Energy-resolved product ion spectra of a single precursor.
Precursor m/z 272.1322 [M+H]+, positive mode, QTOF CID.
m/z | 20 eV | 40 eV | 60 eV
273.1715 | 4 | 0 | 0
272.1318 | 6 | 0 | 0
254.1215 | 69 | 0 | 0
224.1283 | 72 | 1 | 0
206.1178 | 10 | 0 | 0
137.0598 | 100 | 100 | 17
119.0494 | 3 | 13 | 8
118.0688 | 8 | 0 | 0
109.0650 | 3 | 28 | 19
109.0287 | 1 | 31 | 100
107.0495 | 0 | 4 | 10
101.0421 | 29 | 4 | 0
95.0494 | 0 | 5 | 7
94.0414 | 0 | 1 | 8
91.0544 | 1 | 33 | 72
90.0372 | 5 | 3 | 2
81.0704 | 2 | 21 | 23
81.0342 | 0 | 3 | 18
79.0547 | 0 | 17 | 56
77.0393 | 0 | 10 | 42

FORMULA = C13H21NO3S
SMILES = CSCCC(CO)NC(=O)c1occc1C(C)C
